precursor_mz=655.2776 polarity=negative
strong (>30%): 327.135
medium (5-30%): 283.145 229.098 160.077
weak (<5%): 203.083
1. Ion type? [2M-H]-
2. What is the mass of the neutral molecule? 328.1423
3. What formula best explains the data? C18H20N2O4
4. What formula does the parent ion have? C36H39N4O8-
5. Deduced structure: CN1C(=O)CCc2cc(C(=O)N3C4CCC3C(C(=O)O)C4)ccc21
6. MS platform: Bruker timsTOF Pro 2
7. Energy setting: 60 eV
8. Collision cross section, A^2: 243.8
